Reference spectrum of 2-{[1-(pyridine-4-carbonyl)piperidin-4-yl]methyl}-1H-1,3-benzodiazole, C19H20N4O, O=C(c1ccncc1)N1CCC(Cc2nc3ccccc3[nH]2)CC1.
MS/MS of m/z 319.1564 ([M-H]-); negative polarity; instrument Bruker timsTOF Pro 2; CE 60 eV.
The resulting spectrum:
78.035	6	C5H4N-
130.054	100	C8H6N2-
155.062	14	C10H7N2-
157.077	3	C10H9N2-
169.079	3	C11H9N2-
170.085	23	C11H10N2-
185.109	10	C12H13N2-
197.108	2	C13H13N2-
Collision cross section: 183.7
